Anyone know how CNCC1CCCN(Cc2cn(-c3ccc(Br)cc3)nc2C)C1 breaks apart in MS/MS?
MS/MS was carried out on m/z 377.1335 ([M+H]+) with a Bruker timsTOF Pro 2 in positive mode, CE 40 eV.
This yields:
LARGE [30-100%]: 249.003 | MEDIUM [5-30%]: 129.057, 169.076, 170.084 | SMALL [0-5%]: 143.074, 207.976
